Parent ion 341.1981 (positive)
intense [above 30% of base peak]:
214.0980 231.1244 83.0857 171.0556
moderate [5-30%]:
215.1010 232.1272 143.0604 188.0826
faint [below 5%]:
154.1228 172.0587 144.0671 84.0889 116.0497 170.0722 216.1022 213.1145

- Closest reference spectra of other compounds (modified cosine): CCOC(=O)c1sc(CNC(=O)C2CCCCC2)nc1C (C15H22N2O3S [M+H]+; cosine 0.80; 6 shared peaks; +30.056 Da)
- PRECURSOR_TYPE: [M+H]+
- Which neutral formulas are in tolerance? C19H24N4O2 (+2.6 ppm), C9H22F2N10O2 (+3.8 ppm), C16H34ClO3P (-7.6 ppm), C12H29N4O5P (+9.6 ppm); 37 CHNOPSFCl formulas within 10 ppm
- What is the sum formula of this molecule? C19H24N4O2
- Notes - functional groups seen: amide; benzene ring; imidazole
- Library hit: N-(2-{[3-(1H-imidazol-1-yl)phenyl]formamido}ethyl)cyclohexanecarboxamide
- Canonical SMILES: O=C(NCCNC(=O)C1CCCCC1)c1cccc(-n2ccnc2)c1
- Instrument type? Bruker timsTOF Pro 2
- Which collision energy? 40 eV
- Collision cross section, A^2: 187.2
